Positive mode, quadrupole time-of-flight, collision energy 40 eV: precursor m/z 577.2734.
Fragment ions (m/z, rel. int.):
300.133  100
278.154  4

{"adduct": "[2M+Na]+", "formula": "C14H19N3O3", "fragments": "300.133 C14H19N3NaO3+"}
